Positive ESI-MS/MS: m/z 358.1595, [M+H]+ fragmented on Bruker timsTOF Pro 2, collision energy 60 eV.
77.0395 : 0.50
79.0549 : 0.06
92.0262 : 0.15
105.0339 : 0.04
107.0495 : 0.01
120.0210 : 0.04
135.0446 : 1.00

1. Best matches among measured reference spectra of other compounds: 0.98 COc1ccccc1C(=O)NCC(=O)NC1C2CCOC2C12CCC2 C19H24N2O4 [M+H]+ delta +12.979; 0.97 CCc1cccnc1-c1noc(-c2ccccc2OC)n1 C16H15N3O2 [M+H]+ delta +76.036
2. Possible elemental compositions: C18H28ClNO2S (-2.0 ppm), C19H23N3O2S (+3.2 ppm), C11H19F4N7O2 (-4.0 ppm), C16H21F2N3O4 (+6.2 ppm); 66 CHNOPSFCl formulas within 10 ppm
3. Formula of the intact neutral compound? C19H23N3O2S
4. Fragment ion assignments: 135.0446 C8H7O2+, 79.0549 C6H7+, 77.0395 C6H5+
5. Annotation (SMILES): COc1ccccc1C(=O)N(Cc1nccs1)C1CC12CCNCC2
